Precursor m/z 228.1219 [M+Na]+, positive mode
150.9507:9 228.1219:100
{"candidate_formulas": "C10H15N5 (-0.3 ppm)", "formula": "C10H15N5", "instrument": "Orbitrap ID-X", "collision_energy": "NCE 30"}
